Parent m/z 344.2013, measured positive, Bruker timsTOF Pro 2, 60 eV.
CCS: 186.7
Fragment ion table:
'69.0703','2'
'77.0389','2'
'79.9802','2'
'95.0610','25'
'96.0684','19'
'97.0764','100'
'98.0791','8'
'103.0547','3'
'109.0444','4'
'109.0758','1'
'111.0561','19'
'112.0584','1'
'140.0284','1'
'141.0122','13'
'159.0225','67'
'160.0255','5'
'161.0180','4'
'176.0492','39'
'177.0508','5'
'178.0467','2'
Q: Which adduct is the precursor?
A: [M+H]+
Q: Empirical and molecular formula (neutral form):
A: C16H29N3O3S
Q: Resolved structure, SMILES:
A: C1C(NS(=O)(=O)c2c(C)nn(CC(C)C)c2C)CC(C)OC1C
Q: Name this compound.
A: N-(2,6-dimethyloxan-4-yl)-3,5-dimethyl-1-(2-methylpropyl)-1H-pyrazole-4-sulfonamide
